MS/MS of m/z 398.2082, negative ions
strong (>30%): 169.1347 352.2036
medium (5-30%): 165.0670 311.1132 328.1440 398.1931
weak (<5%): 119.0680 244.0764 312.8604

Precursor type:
[M+HCOO]-
Anyone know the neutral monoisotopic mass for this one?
353.2103
Which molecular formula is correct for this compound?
C21H27N3O2
What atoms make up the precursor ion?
C22H28N3O4-
Neutral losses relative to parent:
CH2O2 (formic acid from the adduct) to 352.2036
Putative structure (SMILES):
CC(C)NC(=O)C1CCCN(C(=O)CCc2ccc3ccccc3n2)C1
Known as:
(3R)-N-(propan-2-yl)-1-[3-(quinolin-2-yl)propanoyl]piperidine-3-carboxamide
Which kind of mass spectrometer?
Bruker timsTOF Pro 2
Collision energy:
stepped 20/40/60 eV
CCS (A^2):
200.5
